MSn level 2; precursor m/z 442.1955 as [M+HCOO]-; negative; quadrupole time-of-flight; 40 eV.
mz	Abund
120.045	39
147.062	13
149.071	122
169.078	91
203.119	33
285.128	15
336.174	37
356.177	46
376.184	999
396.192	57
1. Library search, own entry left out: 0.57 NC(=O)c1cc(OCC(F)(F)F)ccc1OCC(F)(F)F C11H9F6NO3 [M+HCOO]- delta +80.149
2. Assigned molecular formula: C20H26F3N3O2
3. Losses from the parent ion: CH2O2 (formic acid from the adduct) to 396.192
4. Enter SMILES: O=C(NC1CCN(C(=O)c2ccccc2)CC1)C1CCCN(CC(F)(F)F)C1
